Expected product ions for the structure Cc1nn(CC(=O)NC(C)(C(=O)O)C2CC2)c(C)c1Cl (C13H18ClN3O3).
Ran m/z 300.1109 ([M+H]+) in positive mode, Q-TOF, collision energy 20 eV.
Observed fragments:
Small peaks [below 5%]: m/z 84.0812 [C5H10N+] 95.0498 [C6H7O+] 152.0713 [C8H10NO2+]
Mid-size peaks [5-30%]: m/z 113.0602 [C6H9O2+] 143.0379 [C6H8ClN2+] 300.1118 [C13H19ClN3O3+]
Big peaks [above 30% of base peak]: m/z 188.0595 [C7H11ClN3O+] 254.1061 [C12H17ClN3O+]
Collision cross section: 168.7
